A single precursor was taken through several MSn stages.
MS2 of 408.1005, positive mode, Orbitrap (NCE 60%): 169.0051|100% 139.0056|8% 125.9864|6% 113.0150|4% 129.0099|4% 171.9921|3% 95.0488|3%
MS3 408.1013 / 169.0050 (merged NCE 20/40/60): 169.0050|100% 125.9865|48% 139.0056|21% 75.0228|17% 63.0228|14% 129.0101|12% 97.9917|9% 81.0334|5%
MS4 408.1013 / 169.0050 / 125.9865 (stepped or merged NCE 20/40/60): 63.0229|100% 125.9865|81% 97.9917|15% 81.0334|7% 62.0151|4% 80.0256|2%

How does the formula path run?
C20H20ClFNO5+, minus C12H14FNO3 gives C8H6ClO2+, minus C2H3O gives C6H3ClO+
- Adduct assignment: [M+H]+
- Deduce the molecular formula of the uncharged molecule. C20H19ClFNO5
- Write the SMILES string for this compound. COC(=O)C1CC(Oc2ccccc2F)CN1C(=O)c1cc(Cl)ccc1OC
